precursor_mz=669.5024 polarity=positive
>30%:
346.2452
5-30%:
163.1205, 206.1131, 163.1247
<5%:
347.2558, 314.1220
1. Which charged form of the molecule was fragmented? [2M+Na]+
2. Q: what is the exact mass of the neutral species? 323.2573
3. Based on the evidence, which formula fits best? C18H33N3O2
4. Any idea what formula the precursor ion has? C36H66N6NaO4+
5. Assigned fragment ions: 163.1247 C10H15N2+, 163.1205 C8H16N2Na+
6. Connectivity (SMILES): O=C(NCCOC1CCCCCC1)NC1CCN(C2CC2)CC1
7. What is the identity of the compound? 1-[2-(cycloheptyloxy)ethyl]-3-(1-cyclopropylpiperidin-4-yl)urea
8. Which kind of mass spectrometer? Bruker timsTOF Pro 2
9. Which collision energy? 60 eV
10. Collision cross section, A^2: 273.9
